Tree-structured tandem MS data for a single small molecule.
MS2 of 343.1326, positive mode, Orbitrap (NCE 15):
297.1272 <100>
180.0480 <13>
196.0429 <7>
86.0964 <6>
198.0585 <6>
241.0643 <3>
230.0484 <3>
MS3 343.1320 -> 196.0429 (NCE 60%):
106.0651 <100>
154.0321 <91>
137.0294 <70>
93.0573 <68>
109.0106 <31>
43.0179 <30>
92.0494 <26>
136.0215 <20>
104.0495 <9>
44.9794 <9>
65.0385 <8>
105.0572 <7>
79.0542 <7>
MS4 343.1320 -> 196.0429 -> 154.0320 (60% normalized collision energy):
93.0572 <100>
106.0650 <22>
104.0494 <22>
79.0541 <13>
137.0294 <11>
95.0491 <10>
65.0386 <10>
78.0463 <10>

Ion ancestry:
C15H23N2O5S+ -(C6H13NO3)-> C9H10NO2S+ -(C2H2O)-> C7H8NOS+
How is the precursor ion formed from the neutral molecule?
[M+H]+
Determine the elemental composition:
C15H22N2O5S
So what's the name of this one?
2-(3-acetamido-4-methylbenzenesulfonamido)-4-methylpentanoic acid
SMILES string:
CC(=O)Nc1cc(S(=O)(=O)NC(CC(C)C)C(=O)O)ccc1C
